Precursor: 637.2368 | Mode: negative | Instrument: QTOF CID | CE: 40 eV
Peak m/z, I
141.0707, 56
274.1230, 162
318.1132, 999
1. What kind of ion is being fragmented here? [2M-H]-
2. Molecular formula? C20H17NO3
3. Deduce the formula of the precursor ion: C40H33N2O6-
4. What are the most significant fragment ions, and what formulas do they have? 318.1132 C20H16NO3-, 274.1230 C19H16NO-, 141.0707 C11H9-
5. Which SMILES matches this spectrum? c1(C(=O)O)ccc(CNC(=O)Cc2cccc3ccccc23)cc1
